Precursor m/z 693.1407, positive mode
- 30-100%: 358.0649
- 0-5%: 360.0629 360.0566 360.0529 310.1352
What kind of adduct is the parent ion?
[2M+Na]+
Which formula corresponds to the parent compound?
C15H17N3O2S2
Instrument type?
Bruker timsTOF Pro 2
Energy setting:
20/40/60 eV combined
Collision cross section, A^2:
253.9
